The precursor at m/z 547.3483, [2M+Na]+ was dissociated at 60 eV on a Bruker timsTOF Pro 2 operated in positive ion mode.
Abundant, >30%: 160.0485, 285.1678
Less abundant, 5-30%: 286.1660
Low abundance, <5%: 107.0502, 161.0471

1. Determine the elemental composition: C14H22N4O
2. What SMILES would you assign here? Cc1cc(NC(=O)N2CCC3(CCC3)CC2)nn1C
